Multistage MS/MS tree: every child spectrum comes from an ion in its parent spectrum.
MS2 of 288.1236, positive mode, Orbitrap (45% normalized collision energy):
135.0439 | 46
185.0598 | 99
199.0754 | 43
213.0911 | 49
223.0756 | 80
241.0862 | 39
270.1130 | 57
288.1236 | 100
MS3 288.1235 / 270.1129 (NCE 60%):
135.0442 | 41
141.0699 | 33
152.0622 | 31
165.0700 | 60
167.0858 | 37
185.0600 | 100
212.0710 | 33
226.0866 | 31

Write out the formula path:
C16H18NO4+, minus H2O gives C16H16NO3+
Adduct: [M+H]+
Formula: C16H17NO4
Smiles: OC1C=C2C3CN(Cc4cc5c(cc43)OCO5)C2CC1O
Name: Hippagine
Main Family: Amaryllidaceae
